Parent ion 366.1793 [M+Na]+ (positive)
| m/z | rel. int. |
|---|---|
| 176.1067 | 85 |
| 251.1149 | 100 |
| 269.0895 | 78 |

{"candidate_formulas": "C11H27ClFN7O2 (+0.6 ppm), C19H25N3O3 (+1.4 ppm), C16H32ClF2NS (-3.3 ppm), C14H26ClN7O (+3.9 ppm); 19 CHNOPSFCl formulas within 5 ppm", "formula": "C19H25N3O3", "fragments": "269.0895 C13H14N2NaO3+, 251.1149 C14H16N2NaO+, 176.1067 C11H14NO+", "smiles": "C1CCN(C(=O)NC(C(=O)N2CCOCC2)c2ccccc2)C2CC12", "instrument": "Orbitrap ID-X", "collision_energy": "45% (normalized)"}
